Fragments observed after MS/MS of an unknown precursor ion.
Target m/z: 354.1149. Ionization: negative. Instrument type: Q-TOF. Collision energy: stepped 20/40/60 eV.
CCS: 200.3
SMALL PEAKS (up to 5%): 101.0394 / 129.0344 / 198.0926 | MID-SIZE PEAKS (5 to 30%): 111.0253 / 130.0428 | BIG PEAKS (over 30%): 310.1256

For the [M-H]- case the neutral comes to 354.1149 + 1.0073 = 355.1222 Da.
Accurate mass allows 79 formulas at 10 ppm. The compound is C20H18FNO4 (+0.5 ppm, 12 rings plus double bonds).
Fragments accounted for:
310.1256 C19H17FNO2-, loss of carbon dioxide (CO2)
130.0428 C9H6O-, loss of C11H11FNO3
111.0253 C6H4FO-, loss of C14H13NO3
Fragment-to-structure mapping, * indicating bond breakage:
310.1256 *c1cc2cc(CN3CCC(Oc4cccc(F)c4)C3)ccc2o1
130.0428 *Cc1ccc2oc(*)cc2c1
111.0253 *Oc1cccc(F)c1
Correct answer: O=C(O)c1cc2cc(CN3CCC(Oc4cccc(F)c4)C3)ccc2o1 with formula C20H18FNO4
